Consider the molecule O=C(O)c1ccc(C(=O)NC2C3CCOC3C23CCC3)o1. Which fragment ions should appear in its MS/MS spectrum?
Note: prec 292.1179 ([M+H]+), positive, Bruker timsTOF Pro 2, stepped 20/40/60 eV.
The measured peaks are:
strong (>30%): 137.097 [C9H13O+] 292.118 [C15H18NO5+] 91.055 [C7H7+] 79.056 [C6H7+]
medium (5-30%): 139.003 [C6H3O4+] 107.086 [C8H11+] 81.071 [C6H9+] 77.040 [C6H5+] 109.066 [C7H9O+] 156.030 [C6H6NO4+] 119.086 [C9H11+] 109.102 [C8H13+] 93.071 [C7H9+] 95.087 [C7H11+] 95.050 [C6H7O+]
weak (<5%): 95.014 [C5H3O2+]
